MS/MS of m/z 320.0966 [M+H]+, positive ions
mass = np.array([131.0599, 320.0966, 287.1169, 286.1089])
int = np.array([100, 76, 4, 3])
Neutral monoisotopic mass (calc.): 319.0892. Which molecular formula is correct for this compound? C17H13N5S. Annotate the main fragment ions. 131.0599 C8H7N2+. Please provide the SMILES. c1cncc(-c2ccc(SCc3cn4ccccc4n3)nn2)c1. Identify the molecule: 3-[({imidazo[1,2-a]pyridin-2-yl}methyl)sulfanyl]-6-(pyridin-3-yl)pyridazine. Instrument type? Orbitrap ID-X. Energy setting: NCE 20%.
